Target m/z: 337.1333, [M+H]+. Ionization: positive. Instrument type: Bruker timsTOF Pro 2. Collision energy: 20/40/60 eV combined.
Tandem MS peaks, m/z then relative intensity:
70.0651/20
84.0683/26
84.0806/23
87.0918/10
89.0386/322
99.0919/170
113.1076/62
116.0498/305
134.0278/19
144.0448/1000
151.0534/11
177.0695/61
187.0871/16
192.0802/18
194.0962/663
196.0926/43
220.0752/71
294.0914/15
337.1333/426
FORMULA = C15H20N4O3S
SMILES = NS(=O)(=O)CCN1CCN(C(=O)c2cc3ccccc3[nH]2)CC1
